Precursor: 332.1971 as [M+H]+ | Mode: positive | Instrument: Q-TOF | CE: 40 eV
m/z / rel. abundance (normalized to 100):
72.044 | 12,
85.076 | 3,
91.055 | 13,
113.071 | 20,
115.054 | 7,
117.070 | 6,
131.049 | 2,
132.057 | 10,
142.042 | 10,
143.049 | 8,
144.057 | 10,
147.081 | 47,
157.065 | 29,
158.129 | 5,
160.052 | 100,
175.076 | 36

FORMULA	C18H25N3O3
SMILES	COc1ccc(C2CC2C(=O)N2CCN(C(=O)N(C)C)CC2)cc1
